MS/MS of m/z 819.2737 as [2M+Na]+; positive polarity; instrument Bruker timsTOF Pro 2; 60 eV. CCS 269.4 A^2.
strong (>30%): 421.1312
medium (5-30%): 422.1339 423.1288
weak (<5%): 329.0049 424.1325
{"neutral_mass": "398.1413", "formula": "C20H22N4O3S"}
